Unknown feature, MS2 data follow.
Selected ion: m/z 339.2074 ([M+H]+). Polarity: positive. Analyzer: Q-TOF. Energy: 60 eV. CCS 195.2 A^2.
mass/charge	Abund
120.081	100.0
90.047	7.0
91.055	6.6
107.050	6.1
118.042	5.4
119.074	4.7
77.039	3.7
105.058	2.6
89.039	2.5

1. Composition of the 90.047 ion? C7H6+
2. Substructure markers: 91.055 = benzyl/tropylium; 77.039 = phenyl
3. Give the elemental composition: C21H26N2O2
4. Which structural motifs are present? amide; methoxy; tertiary amine; benzene ring; piperidine
5. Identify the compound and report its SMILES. CNC(=O)c1ccc(CN2CCC(c3cccc(OC)c3)CC2)cc1
6. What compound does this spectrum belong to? 4-{[4-(3-methoxyphenyl)piperidin-1-yl]methyl}-N-methylbenzamide
